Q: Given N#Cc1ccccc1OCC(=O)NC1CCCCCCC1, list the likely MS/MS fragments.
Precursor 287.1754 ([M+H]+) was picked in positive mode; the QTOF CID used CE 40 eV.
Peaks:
69.070   185 C5H9+
77.039   82 C6H5+
92.049   44 C6H6N+
102.034   232 C7H4N+
104.050   245 C7H6N+
105.034   51 C7H5O+
120.045   1000 C7H6NO+
130.040   52
132.045   943 C8H6NO+
